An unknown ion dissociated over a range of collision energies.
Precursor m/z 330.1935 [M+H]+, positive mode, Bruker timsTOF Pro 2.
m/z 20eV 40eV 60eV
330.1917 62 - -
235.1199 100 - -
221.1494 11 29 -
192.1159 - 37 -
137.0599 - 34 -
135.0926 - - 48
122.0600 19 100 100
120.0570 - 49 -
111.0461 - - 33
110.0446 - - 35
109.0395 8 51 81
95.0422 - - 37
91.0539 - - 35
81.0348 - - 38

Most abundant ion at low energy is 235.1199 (C11H15N4O2+); at high energy it is 122.0600 (C7H8NO+).
Question: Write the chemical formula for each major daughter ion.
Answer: 235.1199 C11H15N4O2+; 135.0926 C8H11N2+; 122.0600 C7H8NO+; 120.0570 C6H6N3+; 81.0348 C5H5O+
Question: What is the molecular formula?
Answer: C17H23N5O2
Question: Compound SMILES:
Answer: C(NC(=O)c1c(C)ccn1C)C1CC(OC)CN1c1ccncn1
Question: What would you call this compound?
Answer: N-{[(2R,4R)-4-methoxy-1-(pyrimidin-4-yl)pyrrolidin-2-yl]methyl}-1,3-dimethyl-1H-pyrrole-2-carboxamide
